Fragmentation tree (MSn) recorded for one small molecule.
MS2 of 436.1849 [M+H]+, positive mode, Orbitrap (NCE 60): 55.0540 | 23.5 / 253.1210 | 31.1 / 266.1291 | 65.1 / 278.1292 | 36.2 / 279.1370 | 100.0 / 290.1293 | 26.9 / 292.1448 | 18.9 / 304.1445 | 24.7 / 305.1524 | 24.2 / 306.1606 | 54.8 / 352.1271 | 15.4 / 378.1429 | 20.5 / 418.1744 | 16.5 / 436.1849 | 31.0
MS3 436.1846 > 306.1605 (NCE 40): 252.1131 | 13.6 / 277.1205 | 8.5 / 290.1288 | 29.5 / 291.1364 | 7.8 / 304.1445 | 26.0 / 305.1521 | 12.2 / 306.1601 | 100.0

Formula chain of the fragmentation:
C22H25F3N3O3+ -(C3H5F3O2)-> C19H20N3O+
{"formula": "C22H24F3N3O3", "smiles": "Cc1cc(-c2ccc3nc(C4CCOCC4)n(CCOC(F)(F)F)c3c2)cn(C)c1=O"}
